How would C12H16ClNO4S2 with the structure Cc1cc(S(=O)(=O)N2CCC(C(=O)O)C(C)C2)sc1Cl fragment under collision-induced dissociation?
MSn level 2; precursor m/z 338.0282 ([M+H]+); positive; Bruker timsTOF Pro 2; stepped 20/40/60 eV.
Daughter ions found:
78.9407 = 3%
87.0001 = 22%
96.0814 = 11%
98.0970 = 7%
118.9722 = 43%
126.0921 = 10%
130.9723 = 17%
142.0870 = 7%
146.9673 = 30%
178.0545 = 4%
194.9341 = 52%
223.9604 = 3%
228.0611 = 3%
292.0226 = 100%
320.0176 = 21%
338.0286 = 32%
